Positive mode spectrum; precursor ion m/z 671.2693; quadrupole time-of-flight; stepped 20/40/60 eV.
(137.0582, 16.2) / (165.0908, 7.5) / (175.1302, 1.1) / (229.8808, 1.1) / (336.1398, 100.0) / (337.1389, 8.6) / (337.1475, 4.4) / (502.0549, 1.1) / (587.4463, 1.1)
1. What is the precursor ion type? [2M+H]+
2. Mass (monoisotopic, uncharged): 335.1304
3. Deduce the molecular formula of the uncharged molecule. C16H21N3O3S
4. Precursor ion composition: C32H43N6O6S2+
5. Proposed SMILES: CCOc1ccc(CNC(=O)NCc2scnc2C)cc1OC
